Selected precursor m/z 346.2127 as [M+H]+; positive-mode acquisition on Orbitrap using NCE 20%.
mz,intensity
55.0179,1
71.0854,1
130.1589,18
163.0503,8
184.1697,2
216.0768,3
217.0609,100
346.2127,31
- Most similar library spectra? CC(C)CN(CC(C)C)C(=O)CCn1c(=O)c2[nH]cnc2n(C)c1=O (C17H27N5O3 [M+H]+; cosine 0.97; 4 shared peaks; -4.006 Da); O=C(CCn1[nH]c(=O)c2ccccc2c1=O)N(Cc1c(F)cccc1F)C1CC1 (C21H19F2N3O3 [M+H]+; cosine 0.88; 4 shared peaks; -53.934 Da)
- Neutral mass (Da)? 345.2052
- Possible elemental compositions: C11H29ClFN7O2 (-0.3 ppm), C19H27N3O3 (+0.5 ppm), C17H29F2N3S (+1.2 ppm), C14H30F3N3OS (-2.2 ppm), C13H28N7O2P (+3.5 ppm); 17 CHNOPSFCl formulas within 5 ppm
- Deduce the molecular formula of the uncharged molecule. C19H27N3O3
- Give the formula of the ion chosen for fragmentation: C19H28N3O3+
- Major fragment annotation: 217.0609 C11H9N2O3+; 163.0503 C8H7N2O2+; 130.1589 C8H20N+
- SMILES: CCCCC(CC)CNC(=O)CCn1c(=O)[nH]c2ccccc2c1=O
